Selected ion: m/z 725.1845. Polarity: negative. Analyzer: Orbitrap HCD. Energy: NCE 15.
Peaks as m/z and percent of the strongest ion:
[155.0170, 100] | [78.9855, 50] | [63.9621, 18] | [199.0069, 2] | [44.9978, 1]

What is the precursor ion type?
[M+HCOO]-
Formula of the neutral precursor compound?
C34H36N2O9S2
Resolved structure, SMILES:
COC(=O)CN(c1ccc(CN(c2ccc(OCc3ccc(C)cc3)c(C(=O)OC)c2)S(=O)(=O)Cc2ccccc2)cc1)S(C)(=O)=O
Annotated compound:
PTP1B-IN-2
